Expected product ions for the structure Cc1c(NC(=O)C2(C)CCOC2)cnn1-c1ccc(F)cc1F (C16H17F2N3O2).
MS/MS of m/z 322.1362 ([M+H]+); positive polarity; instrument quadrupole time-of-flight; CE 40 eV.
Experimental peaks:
67.0542;0.07 C5H7+
85.0647;1.00 C5H9O+
109.0401;0.10 C5H5N2O+
128.0311;0.06
135.0914;0.03
140.0304;0.04
154.0464;0.53
166.0465;0.09
193.0576;0.24 C10H7F2N2+
208.0681;0.16 C10H8F2N3+
210.0833;0.07 C10H10F2N3+
220.0685;0.06 C11H8F2N3+
222.0840;0.21 C11H10F2N3+
236.0631;0.37 C11H8F2N3O+
238.0777;0.16 C14H9FN3+
322.1368;0.21 C16H18F2N3O2+
CCS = 174.8
